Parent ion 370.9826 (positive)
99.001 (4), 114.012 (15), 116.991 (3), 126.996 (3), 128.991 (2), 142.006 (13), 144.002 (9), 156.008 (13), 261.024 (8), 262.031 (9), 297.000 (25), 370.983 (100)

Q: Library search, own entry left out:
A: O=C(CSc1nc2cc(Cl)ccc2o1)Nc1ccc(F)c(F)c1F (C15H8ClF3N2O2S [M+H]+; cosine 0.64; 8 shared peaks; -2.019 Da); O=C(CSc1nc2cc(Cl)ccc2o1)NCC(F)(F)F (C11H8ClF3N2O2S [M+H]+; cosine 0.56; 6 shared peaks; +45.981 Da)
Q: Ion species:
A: [M+H]+
Q: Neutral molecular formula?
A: C15H9Cl2FN2O2S
Q: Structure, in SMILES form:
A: c1cc2oc(SCC(=O)Nc3ccc(F)cc3Cl)nc2cc1Cl
Q: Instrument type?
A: Bruker timsTOF Pro 2
Q: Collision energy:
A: stepped 20/40/60 eV
Q: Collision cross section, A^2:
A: 177.5
